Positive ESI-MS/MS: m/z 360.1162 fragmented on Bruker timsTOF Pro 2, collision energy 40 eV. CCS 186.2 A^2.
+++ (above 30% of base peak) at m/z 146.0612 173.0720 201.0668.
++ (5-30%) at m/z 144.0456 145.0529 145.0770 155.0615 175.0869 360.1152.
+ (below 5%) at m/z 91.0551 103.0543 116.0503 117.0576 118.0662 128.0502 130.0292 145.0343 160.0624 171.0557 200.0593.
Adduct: [M+H]+
Formula: C18H15F2N3O3
Smiles: COc1c(F)cc(NC(=O)Cc2nn(C)c(=O)c3ccccc23)cc1F
